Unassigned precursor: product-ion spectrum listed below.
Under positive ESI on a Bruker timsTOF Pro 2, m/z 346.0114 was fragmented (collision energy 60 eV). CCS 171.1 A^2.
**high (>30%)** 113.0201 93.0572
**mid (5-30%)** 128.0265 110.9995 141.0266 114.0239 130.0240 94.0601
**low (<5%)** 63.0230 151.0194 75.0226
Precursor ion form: [M+H]+. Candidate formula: C14H10ClF2NO3S. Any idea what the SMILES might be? c1ccc(NC(=O)CS(=O)(=O)c2ccc(F)c(F)c2)cc1Cl. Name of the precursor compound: N-(3-chlorophenyl)-2-(3,4-difluorobenzenesulfonyl)acetamide.
